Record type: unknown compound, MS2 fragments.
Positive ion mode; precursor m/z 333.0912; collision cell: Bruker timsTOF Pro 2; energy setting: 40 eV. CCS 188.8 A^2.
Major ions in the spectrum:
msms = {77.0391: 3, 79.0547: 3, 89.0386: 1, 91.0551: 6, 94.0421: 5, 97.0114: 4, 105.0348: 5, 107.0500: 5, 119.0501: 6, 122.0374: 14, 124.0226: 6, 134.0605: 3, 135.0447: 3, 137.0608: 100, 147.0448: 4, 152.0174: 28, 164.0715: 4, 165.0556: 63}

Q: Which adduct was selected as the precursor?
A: [M+H]+
Q: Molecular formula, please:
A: C16H16N2O4S
Q: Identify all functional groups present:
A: carboxylic acid; amide; methoxy; benzene ring; thiazole
Q: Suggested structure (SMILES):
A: COc1cc(CNC(=O)c2csc(C3CC3)n2)ccc1C(=O)O
